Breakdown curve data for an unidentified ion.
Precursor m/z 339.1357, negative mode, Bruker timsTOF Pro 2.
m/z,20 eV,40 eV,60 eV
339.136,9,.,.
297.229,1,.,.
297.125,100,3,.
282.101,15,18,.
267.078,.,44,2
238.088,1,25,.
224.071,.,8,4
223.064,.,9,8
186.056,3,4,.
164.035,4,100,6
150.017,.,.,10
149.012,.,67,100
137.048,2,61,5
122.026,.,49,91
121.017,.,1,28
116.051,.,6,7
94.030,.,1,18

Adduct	[M-H]-
Formula	C19H20N2O4
Smiles	COc1ccc(NC(=O)C2Cc3ccccc3N2C(C)=O)cc1OC
